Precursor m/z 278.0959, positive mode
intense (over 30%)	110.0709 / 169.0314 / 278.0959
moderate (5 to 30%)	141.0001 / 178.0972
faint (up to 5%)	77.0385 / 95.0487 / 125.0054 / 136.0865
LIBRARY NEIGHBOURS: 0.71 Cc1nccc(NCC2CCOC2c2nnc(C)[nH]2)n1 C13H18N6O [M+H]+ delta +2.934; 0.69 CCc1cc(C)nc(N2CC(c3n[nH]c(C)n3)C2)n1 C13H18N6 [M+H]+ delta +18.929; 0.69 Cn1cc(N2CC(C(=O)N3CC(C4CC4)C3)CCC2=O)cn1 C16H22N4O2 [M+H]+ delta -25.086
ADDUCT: [M+H]+
CANDIDATE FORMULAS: C13H15N3O2S (+0.5 ppm), C11H9F2N7 (-0.5 ppm), C9H18ClF2NO4 (-2.2 ppm), C7H18Cl2FN5O (+5.0 ppm); 16 CHNOPSFCl formulas within 5 ppm
FORMULA: C13H15N3O2S
GROUPS: sulfone; benzene ring
SMILES: O=S(=O)(CCn1cc(C2CC2)nn1)c1ccccc1
NAME: 1-[2-(benzenesulfonyl)ethyl]-4-cyclopropyl-1H-1,2,3-triazole
INSTRUMENT: Orbitrap ID-X
COLLISION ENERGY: NCE 20%
